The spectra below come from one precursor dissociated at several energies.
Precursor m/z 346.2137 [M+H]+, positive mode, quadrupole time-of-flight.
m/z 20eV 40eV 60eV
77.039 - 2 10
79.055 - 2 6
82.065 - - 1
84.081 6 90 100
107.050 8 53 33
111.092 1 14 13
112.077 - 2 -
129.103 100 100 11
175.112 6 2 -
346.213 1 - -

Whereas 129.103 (C6H13N2O+) is the most intense fragment under gentle conditions, 84.081 (C5H10N+) prevails under harsh ones.
Fragments: 129.103 C6H13N2O+, 111.092 C6H11N2+, 107.050 C7H7O+, 84.081 C5H10N+
Formula: C19H27N3O3
Smiles: CC1CCNC(=O)C1NC(=O)NCc1ccccc1OC1CCCC1
Name: 1-{[2-(cyclopentyloxy)phenyl]methyl}-3-(4-methyl-2-oxopiperidin-3-yl)urea
